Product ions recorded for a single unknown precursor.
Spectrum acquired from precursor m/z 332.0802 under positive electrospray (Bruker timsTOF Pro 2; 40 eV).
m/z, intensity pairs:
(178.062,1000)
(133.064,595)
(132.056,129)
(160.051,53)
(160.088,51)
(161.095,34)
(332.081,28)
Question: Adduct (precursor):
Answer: [M+H]+
Question: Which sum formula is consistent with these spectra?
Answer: C16H14ClN3O3
Question: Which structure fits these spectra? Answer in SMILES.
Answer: n1(C)cnc2cc(C(=O)OCCOc3ccc(Cl)cc3)cnc21
